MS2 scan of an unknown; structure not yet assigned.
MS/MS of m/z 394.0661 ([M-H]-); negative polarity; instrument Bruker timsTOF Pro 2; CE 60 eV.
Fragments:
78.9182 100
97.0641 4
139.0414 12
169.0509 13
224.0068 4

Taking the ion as [M-H]-, the neutral mass is 394.0661 + 1.0073 = 395.0734 Da.
The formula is C18H22BrNO4 (+0.4 ppm, RDBE 8).
So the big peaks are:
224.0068 C10H11BrN-, loss of C8H10O4
169.0509 C8H9O4-, loss of C10H12BrN
139.0414 C7H7O3-, loss of C11H14BrNO
97.0641 C6H9O-, loss of C12H12BrNO3
78.9182 Br-, loss of C18H21NO4; bromide
Likely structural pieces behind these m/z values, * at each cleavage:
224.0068 *N1CC(C)(C)c2ccc(Br)cc21
169.0509 *C(=O)C1(CC(=O)O)CCOCC1
97.0641 *CC1(*)CCOCC1
It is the C18H22BrNO4 compound drawn as c1cc(Br)cc2c1C(C)(C)CN2C(=O)C1(CC(=O)O)CCOCC1.
